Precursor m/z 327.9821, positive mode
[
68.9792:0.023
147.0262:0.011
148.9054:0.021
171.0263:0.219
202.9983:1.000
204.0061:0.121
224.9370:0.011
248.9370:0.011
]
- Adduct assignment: [M+H]+
- Neutral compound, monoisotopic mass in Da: 326.9751
- Candidate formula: C13H14BrNS2
- PRECURSOR_FORMULA: C13H15BrNS2+
- Main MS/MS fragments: 204.0061 C11H8S2+, 202.9983 C11H7S2+
- Inferred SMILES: CN(C)Cc1ccccc1Sc1ccc(Br)s1
- Compound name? N-{2-[(5-bromo-2-thienyl)sulfanyl]benzyl}-N,N-dimethylamine
- Instrument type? Orbitrap ID-X
- Which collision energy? NCE 60
